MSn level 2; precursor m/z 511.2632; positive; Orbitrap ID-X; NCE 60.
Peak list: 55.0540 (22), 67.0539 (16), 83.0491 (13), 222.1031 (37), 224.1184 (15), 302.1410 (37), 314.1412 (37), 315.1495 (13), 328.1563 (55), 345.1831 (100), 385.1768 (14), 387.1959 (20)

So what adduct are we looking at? [M+H]+. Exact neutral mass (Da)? 510.2555. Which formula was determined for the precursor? C27H33F2N6O2+. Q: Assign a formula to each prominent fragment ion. 222.1031 C14H12N3+; 67.0539 C5H7+; 55.0540 C4H7+. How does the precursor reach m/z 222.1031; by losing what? C13H21F2N3O2. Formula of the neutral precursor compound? C27H32F2N6O2. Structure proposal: CC(=O)N1CCc2c(c(N3CCCc4cc(-c5cnn(C)c5)c(C(F)F)cc43)nn2C2CCOCC2)C1.
